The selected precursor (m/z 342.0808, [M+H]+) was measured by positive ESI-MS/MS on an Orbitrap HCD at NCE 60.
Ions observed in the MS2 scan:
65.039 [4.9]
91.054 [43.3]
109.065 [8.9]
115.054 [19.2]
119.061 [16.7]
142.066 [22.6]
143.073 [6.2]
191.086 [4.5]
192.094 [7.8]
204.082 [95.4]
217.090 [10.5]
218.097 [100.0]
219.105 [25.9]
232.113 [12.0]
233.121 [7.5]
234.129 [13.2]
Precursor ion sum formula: C18H16NO4S+
Interpreted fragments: 143.073 C10H9N+; 142.066 C10H8N+; 115.054 C9H7+; 91.054 C7H7+
m/z 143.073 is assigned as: C10H9N+
Formula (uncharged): C18H15NO4S
RDBE: 12
Tentative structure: C#CC1OC(=O)N(S(=O)(=O)c2ccc(C)cc2)c2cccc(C)c21
